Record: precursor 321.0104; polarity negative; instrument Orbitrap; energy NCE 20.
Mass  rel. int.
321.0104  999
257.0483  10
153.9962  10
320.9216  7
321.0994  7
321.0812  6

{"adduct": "[M-H]-", "candidate_formulas": "C14H11ClN2O3S (-0.7 ppm), C12H13ClFO5P (+1.1 ppm), C7H10F4N4O2S2 (-1.4 ppm), C10H14Cl2F2O5 (-3.0 ppm), C9H5F3N4O6 (+4.8 ppm); 54 CHNOPSFCl formulas within 5 ppm", "formula": "C14H11ClN2O3S"}
